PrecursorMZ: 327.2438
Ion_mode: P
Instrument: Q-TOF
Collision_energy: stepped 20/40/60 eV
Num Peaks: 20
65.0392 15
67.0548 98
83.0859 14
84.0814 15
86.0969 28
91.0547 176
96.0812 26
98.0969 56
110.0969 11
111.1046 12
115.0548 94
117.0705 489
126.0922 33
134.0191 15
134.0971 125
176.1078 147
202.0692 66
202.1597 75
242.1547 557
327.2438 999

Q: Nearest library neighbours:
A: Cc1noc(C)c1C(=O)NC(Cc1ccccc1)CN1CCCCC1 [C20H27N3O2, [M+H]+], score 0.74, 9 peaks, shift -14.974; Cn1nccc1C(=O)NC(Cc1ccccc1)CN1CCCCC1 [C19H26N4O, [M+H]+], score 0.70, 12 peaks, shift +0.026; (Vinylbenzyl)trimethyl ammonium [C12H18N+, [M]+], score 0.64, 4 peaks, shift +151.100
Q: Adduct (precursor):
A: [M+H]+
Q: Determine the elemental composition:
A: C21H30N2O
Q: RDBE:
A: 8
Q: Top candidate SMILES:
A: O=C(CC1C=CCC1)NC(Cc1ccccc1)CN1CCCCC1
